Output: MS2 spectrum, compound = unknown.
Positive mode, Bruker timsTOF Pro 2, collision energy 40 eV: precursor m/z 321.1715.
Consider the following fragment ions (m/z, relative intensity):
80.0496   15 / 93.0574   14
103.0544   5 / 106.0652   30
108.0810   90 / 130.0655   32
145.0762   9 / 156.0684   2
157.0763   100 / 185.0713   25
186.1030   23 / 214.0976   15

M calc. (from [M+H]+): 321.1715 - 1.0073 = 320.1642 Da
Candidate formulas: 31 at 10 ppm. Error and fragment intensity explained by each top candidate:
C19H20N4O +1.6 ppm, 100%
C16H21FN4O2 -2.0 ppm, 100%
C9H18F2N10O +2.8 ppm, 89%
C12H17FN10 +6.4 ppm, 89%
C16H24N4OS -8.9 ppm, 100%
Parsimony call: C19H20N4O (+1.6 ppm, RDBE 12) beats C16H21FN4O2, which covers the fragments equally but needs more heteroatom kinds.
Subformula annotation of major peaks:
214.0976 C12H12N3O+, loss of C7H9N
186.1030 C11H12N3+, loss of C8H9NO
185.0713 C11H9N2O+, loss of C8H12N2
157.0763 C10H9N2+, loss of C9H12N2O
130.0655 C9H8N+, loss of C10H13N3O
108.0810 C7H10N+, loss of C12H11N3O
106.0652 C7H8N+, loss of C12H13N3O
Proposed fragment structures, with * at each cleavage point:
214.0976 *N(C)Cc1ccc(Oc2cnccn2)cc1
185.0713 *Cc1ccc(Oc2cnccn2)cc1
108.0810 *C(C)c1cccnc1
106.0652 *C(C)c1cccnc1
The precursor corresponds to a C19H20N4O species with structure c1cc(Oc2cnccn2)ccc1CN(C)C(C)c1cccnc1.
